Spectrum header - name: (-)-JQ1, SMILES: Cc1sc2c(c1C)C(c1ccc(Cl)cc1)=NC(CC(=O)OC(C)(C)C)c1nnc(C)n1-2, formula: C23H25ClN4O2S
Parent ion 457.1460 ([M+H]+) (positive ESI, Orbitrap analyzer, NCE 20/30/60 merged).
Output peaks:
       No.        m/z  Abundance Annotation
===========================================
         1     84.056         21    C3H6N3+
         2    108.056          8    C5H6N3+
         3    109.051          9
         4    137.015         13
         5    180.048          7
         6    218.075         22 C11H12N3S+
         7    220.091          8 C11H14N3S+
         8    238.056         17
         9    273.025          8
        10    274.046        100 C15H13ClNS+
        11    289.057         12
        12    291.036          5
        13    299.041          9
        14    340.067          7 C18H15ClN3S+
        15    341.063         30
        16    342.070         20
        17    357.094          7
        18    383.074         42 C19H16ClN4OS+
        19    401.085         74 C19H18ClN4O2S+
        20    457.148         16 C23H26ClN4O2S+
